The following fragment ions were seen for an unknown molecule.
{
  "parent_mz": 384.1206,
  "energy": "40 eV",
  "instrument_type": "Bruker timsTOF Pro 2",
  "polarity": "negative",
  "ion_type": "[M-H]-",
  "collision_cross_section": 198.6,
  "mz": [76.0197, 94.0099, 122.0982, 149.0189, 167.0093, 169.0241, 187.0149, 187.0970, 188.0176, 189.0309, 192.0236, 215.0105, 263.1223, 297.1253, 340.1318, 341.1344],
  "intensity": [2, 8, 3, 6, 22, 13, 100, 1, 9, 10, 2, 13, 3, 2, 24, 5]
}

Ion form [M-H]-; neutral M computed as 384.1206 + 1.0073 = 385.1279.
Mass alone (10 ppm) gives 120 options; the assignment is C17H21F2N3O3S, error +1.8 ppm, RDBE 8.
Explaining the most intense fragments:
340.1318 C16H20F2N3OS-, loss of carbon dioxide (CO2)
215.0105 C8H5F2N2OS-, loss of C9H15NO2
169.0241 C7H6FN2S-, loss of C10H14FNO3
Substructures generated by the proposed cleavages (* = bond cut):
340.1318 *C(CC1CCCCC1)NC(=O)c1cc2c(C(F)F)nn(C)c2s1
215.0105 *C(=O)c1cc2c(C(F)F)nn(C)c2s1
Verdict: Cn1nc(C(F)F)c2cc(C(=O)NC(CC3CCCCC3)C(=O)O)sc21 (formula C17H21F2N3O3S).
